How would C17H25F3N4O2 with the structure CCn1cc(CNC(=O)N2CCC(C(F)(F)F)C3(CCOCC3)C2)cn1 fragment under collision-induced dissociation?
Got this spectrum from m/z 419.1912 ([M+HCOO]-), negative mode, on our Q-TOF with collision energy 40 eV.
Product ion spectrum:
| m/z | rel. int. |
|---|---|
| 106.042 | 32 |
| 147.068 | 29 |
| 150.067 | 592 |
| 152.086 | 29 |
| 182.098 | 537 |
| 222.089 | 45 |
| 353.179 | 999 |
| 373.190 | 124 |
Ion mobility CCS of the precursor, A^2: 191.4
